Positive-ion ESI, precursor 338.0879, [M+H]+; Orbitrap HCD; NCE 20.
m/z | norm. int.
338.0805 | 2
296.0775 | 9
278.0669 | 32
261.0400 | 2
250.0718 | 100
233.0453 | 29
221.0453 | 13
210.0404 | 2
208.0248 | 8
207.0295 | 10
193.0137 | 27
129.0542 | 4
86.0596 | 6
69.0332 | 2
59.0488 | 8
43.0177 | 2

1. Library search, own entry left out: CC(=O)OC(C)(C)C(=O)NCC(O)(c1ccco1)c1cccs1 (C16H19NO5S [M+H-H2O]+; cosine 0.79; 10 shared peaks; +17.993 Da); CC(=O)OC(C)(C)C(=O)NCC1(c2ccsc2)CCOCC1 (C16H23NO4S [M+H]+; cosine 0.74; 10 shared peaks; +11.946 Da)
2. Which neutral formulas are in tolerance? C16H19NO3S2 (0.0 ppm), C11H20ClN5OS2 (+2.5 ppm), C16H17ClFN3S (-2.8 ppm), C10H16ClF4N3O3 (-3.0 ppm); 41 CHNOPSFCl formulas within 5 ppm
3. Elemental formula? C16H19NO3S2
4. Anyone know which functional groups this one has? ester, amide, thiophene
5. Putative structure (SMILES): c1cc(-c2cccs2)sc1CCNC(=O)C(C)(C)OC(C)=O
